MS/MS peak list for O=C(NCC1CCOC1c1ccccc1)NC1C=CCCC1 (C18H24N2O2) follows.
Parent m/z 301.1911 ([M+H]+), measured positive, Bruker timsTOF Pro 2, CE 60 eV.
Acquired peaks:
77.0378  8 [C6H5+]
79.0539  22 [C6H7+]
81.0696  46 [C6H9+]
89.0384  2 [C7H5+]
91.0542  22 [C7H7+]
115.0542  18 [C9H7+]
117.0692  4 [C9H9+]
126.0466  3 [C10H6+]
127.0545  19 [C10H7+]
128.0624  100 [C10H8+]
141.0706  5 [C11H9+]
143.0857  4 [C11H11+]
